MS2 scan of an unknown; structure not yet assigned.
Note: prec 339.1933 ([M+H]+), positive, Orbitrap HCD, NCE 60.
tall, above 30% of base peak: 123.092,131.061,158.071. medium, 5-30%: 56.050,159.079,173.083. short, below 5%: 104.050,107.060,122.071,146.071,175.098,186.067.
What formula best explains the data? C18H22N6O. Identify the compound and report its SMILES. c1(CCC(=O)NCc2ccc(-n3ccnc3)nc2)c(C)nn(C)c1C.
